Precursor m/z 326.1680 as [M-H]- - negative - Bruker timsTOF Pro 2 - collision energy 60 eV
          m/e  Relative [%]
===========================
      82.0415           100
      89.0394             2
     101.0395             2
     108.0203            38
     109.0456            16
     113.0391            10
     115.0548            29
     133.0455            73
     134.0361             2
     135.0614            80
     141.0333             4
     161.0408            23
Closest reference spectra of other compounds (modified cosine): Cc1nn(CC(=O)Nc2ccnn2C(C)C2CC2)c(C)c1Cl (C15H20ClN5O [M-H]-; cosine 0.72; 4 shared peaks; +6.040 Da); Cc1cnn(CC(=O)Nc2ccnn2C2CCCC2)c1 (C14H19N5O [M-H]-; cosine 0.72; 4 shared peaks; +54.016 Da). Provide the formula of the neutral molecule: C19H22FN3O. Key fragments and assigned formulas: 135.0614 C9H8F-; 133.0455 C9H6F-; 82.0415 C3H4N3-. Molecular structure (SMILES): O=C(Nc1ccnn1C1CCCCC1)C1CC1c1cccc(F)c1. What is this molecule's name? N-(1-cyclohexyl-1H-pyrazol-5-yl)-2-(3-fluorophenyl)cyclopropane-1-carboxamide.
